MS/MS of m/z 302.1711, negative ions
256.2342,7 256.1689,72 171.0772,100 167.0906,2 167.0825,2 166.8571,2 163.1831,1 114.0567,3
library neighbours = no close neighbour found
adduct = [M+HCOO]-
candidate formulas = C12H23N3O3 (-4.1 ppm), C8H19N9O (+6.4 ppm), C13H21F2N3 (+9.9 ppm); 4 CHNOPSFCl formulas within 10 ppm
formula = C12H23N3O3
smiles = CCC(CO)NC(=O)NCC(=O)N1CCCCC1
instrument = Bruker timsTOF Pro 2
collision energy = 20 eV
ccs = 170.1
